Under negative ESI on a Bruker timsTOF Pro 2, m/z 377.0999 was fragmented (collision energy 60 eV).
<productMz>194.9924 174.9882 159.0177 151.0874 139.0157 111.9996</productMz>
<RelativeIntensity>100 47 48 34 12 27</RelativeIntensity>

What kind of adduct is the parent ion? [M-H]-
Possible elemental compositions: C12H21F3N2O6S (-0.2 ppm), C15H18ClF3N4O2 (+0.4 ppm), C11H20F2N2O10 (-3.8 ppm); 148 CHNOPSFCl formulas within 10 ppm
Write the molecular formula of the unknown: C15H18ClF3N4O2
Identify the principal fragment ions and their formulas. 194.9924 C6H3ClF3N2-; 174.9882 C6H2ClF2N2-; 159.0177 C6H2F3N2-
Which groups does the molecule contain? amide; pyridine; piperidine; trifluoromethyl; aryl chloride
Structure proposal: NC(=O)C1CCCCN1C(=O)CCNc1ncc(C(F)(F)F)cc1Cl
